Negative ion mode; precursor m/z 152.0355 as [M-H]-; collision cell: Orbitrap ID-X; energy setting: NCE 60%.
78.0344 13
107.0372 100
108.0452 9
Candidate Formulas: C7H7NO3 (+1.2 ppm), C5H9F2NS (+2.6 ppm)
Formula: C7H7NO3
Precursor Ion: C7H6NO3-
Class: Benzoic acids and derivatives
Name: 5-Aminosalicylic acid
Smiles: Nc1ccc(O)c(C(=O)O)c1
